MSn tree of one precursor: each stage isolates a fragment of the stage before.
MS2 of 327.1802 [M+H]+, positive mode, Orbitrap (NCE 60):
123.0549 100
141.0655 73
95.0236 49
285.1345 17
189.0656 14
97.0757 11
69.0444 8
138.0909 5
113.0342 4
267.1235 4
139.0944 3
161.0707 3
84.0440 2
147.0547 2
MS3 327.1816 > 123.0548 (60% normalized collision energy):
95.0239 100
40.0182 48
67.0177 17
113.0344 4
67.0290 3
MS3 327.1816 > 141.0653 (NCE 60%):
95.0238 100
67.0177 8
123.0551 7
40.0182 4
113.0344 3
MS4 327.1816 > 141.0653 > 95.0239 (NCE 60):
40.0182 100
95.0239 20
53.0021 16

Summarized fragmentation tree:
C18H23N4O2+ -(C12H16N2O)-> C6H7N2O+
1. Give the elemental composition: C18H22N4O2
2. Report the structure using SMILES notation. c12cc(NC(=O)c3ccn(CC)n3)ccc1N(CCC)C(=O)CC2
3. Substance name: 1-ETHYL-N-(2-OXO-1-PROPYL-1,2,3,4-TETRAHYDROQUINOLIN-6-YL)-1H-PYRAZOLE-3-CARBOXAMIDE
